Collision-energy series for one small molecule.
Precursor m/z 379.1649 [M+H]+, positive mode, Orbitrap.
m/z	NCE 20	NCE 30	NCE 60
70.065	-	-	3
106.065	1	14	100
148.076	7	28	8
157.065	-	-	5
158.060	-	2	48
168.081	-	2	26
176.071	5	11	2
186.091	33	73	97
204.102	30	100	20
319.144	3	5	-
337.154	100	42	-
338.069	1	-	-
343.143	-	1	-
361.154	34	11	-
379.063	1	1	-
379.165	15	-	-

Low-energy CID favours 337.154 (C20H21N2O3+), whereas high-energy CID favours 106.065 (C7H8N+).
Identify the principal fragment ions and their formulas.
361.154 C22H21N2O3+; 337.154 C20H21N2O3+; 204.102 C12H14NO2+; 186.091 C12H12NO+; 176.071 C10H10NO2+; 168.081 C12H10N+; 158.060 C10H8NO+; 148.076 C9H10NO+
Which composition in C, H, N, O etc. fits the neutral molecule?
C22H22N2O4
Tentative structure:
CC(=O)Nc1ccc(CC(=O)N2CCCC3(C2)OC(=O)c2ccccc23)cc1
